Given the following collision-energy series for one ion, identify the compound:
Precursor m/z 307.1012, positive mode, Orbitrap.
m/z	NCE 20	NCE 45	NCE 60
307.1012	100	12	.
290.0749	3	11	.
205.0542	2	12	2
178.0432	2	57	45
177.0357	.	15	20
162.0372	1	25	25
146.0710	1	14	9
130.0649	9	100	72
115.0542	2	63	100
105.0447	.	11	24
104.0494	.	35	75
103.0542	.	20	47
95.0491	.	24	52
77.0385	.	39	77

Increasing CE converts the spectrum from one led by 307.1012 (C17H15N4S+) to one led by 115.0542 (C9H7+).
Adduct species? [M+H]+
What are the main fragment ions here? 290.0749 C17H12N3S+; 205.0542 C9H9N4S+; 178.0432 C8H8N3S+; 177.0357 C8H7N3S+; 162.0372 C9H8NS+; 146.0710 C8H8N3+; 130.0649 C9H8N+; 115.0542 C9H7+
Formula: C17H14N4S
Proposed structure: C1=C(c2ccccc2)Sc2nnc(-c3ccccc3)n2NC1
